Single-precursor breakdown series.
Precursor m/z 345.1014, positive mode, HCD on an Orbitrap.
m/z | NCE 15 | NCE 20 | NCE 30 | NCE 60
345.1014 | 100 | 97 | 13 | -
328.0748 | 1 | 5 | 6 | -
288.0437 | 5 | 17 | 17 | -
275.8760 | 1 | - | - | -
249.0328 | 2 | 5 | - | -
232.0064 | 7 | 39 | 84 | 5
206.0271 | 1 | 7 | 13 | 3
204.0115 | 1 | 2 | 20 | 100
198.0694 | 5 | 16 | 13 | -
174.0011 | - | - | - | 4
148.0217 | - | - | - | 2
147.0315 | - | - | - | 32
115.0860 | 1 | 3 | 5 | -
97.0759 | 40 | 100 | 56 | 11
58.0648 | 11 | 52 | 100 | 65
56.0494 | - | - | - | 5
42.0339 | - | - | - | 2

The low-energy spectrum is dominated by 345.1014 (C16H17N4O3S+), the high-energy spectrum by 204.0115 (C10H6NO2S+).
Question: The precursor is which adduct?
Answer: [M+H]+
Question: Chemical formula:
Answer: C16H16N4O3S
Question: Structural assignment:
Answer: CNC(C)Cc1noc(-c2cnc(-c3ccc4c(c3)OCO4)s2)n1
